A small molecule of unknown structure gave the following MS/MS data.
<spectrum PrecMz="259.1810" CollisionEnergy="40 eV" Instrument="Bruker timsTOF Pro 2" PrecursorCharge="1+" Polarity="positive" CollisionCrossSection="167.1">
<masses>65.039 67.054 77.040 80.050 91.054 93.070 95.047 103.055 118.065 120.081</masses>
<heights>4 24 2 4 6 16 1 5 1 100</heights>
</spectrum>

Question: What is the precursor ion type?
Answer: [M+H]+
Question: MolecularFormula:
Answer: C16H22N2O
Question: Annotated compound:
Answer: N-{5-[(dimethylamino)methyl]-2-methylphenyl}cyclopent-3-ene-1-carboxamide
Question: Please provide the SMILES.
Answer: Cc1ccc(CN(C)C)cc1NC(=O)C1CC=CC1
